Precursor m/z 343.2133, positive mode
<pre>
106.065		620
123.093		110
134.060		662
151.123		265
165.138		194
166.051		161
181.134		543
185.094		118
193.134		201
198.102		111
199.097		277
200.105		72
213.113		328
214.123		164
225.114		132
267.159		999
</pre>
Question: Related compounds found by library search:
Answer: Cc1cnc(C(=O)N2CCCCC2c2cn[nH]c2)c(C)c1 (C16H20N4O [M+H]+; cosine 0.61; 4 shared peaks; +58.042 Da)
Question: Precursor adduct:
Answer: [M+H]+
Question: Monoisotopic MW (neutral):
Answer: 342.2056
Question: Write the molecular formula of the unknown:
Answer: C19H26N4O2
Question: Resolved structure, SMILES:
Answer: Cc1nn(C)c(C)c1C1OCCC1CNC(=O)c1cc[nH]c1C1CC1
Question: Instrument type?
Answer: Bruker timsTOF Pro 2
Question: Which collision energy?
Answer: 40 eV
Question: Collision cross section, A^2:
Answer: 177.3
